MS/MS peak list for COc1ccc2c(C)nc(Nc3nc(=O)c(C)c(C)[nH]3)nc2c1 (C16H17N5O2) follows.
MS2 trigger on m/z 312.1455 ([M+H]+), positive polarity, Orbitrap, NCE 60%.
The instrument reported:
above 30% of base peak: [215.093 / 191.081 / 190.098]
5-30%: [98.060 / 173.071 / 146.060 / 123.055 / 269.128 / 55.054 / 216.077 / 70.065 / 147.079 / 175.074]
below 5%: [81.044 / 69.008 / 172.074 / 67.054 / 312.146 / 158.047]
